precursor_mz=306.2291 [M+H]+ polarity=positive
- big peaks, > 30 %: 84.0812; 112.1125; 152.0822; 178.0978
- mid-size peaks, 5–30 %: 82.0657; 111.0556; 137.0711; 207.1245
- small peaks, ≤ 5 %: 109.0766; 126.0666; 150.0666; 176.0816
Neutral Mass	305.2216
Formula	C16H27N5O
Precursor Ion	C16H28N5O+
Smiles	COc1cc(N2CCN(CCC3CCCN3C)CC2)ncn1
Instrument	Bruker timsTOF Pro 2
Collision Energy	40 eV
Ccs	175.9
